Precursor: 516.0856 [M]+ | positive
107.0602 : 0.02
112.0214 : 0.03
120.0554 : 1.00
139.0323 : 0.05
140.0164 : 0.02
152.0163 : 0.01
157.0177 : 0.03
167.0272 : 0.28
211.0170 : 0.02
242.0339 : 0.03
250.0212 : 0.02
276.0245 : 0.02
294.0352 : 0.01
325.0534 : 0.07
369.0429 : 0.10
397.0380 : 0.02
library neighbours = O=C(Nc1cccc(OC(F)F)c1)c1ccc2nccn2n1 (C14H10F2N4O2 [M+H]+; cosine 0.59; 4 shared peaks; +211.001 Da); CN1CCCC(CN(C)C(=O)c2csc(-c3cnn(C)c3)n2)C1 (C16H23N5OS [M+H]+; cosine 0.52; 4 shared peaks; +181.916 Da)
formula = C19H18N9O5S2+
class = Organoheterocyclic compounds > Lactams > Beta lactams
name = Cefozopran
smiles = CON=C(C(=O)NC1C(=O)N2C(C(=O)O)=C(C[n+]3ccn4ncccc43)CSC12)c1nsc(N)n1
instrument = Orbitrap ID-X
collision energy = 20% (normalized)
